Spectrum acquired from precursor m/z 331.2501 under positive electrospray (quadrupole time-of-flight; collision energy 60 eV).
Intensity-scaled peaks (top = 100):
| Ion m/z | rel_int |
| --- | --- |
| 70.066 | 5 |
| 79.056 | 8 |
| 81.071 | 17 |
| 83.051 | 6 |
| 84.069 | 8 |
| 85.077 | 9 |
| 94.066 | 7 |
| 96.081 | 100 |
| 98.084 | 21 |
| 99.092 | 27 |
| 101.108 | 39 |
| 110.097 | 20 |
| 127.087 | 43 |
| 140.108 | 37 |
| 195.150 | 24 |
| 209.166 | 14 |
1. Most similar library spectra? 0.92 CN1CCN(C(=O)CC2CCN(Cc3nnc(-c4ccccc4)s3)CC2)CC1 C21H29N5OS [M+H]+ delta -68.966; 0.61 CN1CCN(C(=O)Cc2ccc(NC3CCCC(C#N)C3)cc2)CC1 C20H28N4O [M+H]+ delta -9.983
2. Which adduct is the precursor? [M+H]+
3. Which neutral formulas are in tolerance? C17H35N2O2P (-2.4 ppm), C19H30N4O (+2.6 ppm), C18H35ClN2O (-2.9 ppm), C19H38S2 (+4.0 ppm), C18H34O5 (+6.7 ppm); 10 CHNOPSFCl formulas within 10 ppm
4. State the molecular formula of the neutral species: C19H30N4O
5. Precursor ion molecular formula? C19H31N4O+
6. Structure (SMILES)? N1(C(=O)CC2CCN(CCc3ccccn3)CC2)CCN(C)CC1
